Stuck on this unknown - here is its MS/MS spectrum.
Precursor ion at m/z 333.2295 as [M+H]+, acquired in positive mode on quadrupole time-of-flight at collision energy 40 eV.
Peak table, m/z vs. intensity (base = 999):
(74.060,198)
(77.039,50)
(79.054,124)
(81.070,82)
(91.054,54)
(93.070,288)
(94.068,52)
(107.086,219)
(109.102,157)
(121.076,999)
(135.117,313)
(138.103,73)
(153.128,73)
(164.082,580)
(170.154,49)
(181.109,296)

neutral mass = 332.2212
fragments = 181.109 C8H13N4O+, 164.082 C8H10N3O+, 135.117 C10H15+, 121.076 C7H9N2+, 93.070 C7H9+
formula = C18H28N4O2
smiles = O=C(NC1CCc2[nH]ncc2C1)NC1CCOC2(CCCCC2)C1
